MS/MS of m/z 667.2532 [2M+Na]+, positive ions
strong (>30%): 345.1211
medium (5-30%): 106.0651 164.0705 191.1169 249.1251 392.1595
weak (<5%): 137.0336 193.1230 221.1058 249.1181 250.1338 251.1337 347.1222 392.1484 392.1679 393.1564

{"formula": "C19H18N2O3", "fragments": "345.1211 C19H18N2NaO3+; 164.0705 C9H10NO2+; 106.0651 C7H8N+", "smiles": "N#Cc1ccccc1-c1ccccc1C(=O)NCC1COCCO1", "instrument": "Bruker timsTOF Pro 2", "collision_energy": "60 eV", "ccs": "256.5"}
